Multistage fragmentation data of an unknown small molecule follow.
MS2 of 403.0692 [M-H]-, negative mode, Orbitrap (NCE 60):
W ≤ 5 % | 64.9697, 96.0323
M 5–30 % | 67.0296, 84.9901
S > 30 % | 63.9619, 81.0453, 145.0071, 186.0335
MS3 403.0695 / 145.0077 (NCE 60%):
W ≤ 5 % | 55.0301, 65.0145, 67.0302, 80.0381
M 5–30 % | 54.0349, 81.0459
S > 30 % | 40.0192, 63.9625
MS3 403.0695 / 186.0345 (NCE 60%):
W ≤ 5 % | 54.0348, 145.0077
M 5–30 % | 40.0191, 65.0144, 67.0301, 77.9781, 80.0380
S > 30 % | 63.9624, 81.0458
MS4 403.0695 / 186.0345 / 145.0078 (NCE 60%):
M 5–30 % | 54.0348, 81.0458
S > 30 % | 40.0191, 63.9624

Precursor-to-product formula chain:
C15H14F3N4O4S-, minus C11H9F3N2O2 gives C4H5N2O2S-
C15H14F3N4O4S-, minus C9H6F3NO2 gives C6H8N3O2S-, minus C2H3N gives C4H5N2O2S-
1. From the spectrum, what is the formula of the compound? C15H15F3N4O4S
2. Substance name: 1-methyl-N-{2-oxo-1-[3-(trifluoromethoxy)phenyl]pyrrolidin-3-yl}-1H-imidazole-4-sulfonamide
3. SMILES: Cn1cnc(S(=O)(=O)NC2CCN(c3cccc(OC(F)(F)F)c3)C2=O)c1
